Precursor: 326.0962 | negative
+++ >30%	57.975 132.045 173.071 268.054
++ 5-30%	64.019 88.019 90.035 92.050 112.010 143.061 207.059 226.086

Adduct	[M-H]-
Formula	C17H17N3O2S
Fragments	268.054 C14H10N3OS-, 173.071 C10H9N2O-, 57.975 CNS-
Smiles	CC1=C(C(=O)Nc2ccccc2)C(c2ccc(C)o2)NC(=S)N1
Instrument	Orbitrap ID-X, MSn scans merged into one pseudo-MS2
Collision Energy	NCE 15/20/40/60 merged
